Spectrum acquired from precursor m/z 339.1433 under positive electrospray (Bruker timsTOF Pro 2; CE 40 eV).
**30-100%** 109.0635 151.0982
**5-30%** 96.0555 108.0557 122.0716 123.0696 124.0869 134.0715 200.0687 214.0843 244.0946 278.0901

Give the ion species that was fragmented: [M+H]+
Anyone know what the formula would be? C16H17F3N4O
Please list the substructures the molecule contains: tertiary amine; benzene ring; morpholine; pyrimidine; trifluoromethyl
Structure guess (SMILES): Nc1ccnc(CN2CCOC(c3ccc(C(F)(F)F)cc3)C2)n1
